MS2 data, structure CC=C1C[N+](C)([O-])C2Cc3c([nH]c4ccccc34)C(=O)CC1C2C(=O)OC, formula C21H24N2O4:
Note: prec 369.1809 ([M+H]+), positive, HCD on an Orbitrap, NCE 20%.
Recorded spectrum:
m/z 130.0651   11 (C9H8N+); 248.1072   12 (C17H14NO+); 262.1226   14 (C18H16NO+); 290.1181   15 (C19H16NO2+); 294.1493   8 (C19H20NO2+); 322.1441   34 (C20H20NO3+); 351.1707   5 (C21H23N2O3+); 369.1810   100 (C21H25N2O4+)
